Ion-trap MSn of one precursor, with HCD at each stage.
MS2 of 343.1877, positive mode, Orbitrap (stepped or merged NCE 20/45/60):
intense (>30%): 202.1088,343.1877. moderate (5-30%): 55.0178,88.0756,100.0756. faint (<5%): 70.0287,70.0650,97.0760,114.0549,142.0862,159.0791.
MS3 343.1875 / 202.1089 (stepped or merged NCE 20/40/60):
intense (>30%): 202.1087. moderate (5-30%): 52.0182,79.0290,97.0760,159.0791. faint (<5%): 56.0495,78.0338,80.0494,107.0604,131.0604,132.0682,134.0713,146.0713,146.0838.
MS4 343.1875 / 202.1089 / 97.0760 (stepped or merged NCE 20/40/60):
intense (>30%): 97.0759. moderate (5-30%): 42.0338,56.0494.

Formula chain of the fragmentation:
C17H23N6O2+, minus C7H11NO2 gives C10H12N5+, minus C5H3N3 gives C5H9N2+
- Determine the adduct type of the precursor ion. [M+H]+
- Predicted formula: C17H22N6O2
- Report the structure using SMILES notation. Cc1cc(C)n(-c2cc(N3CC(C(=O)N4CCOCC4)C3)ncn2)n1
